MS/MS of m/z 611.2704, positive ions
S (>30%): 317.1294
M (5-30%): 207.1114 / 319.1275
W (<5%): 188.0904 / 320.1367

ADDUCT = [2M+Na]+
FORMULA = C15H22N2O2S
FRAGMENTS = 317.1294 C15H22N2NaO2S+; 207.1114 C9H16N2NaO2+
RDBE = 6
GROUPS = amide, lactam, thiophene
SMILES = CC(NC(=O)CN1CCCCCCC1=O)c1cccs1
INSTRUMENT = Bruker timsTOF Pro 2
COLLISION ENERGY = 60 eV
CCS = 243.8
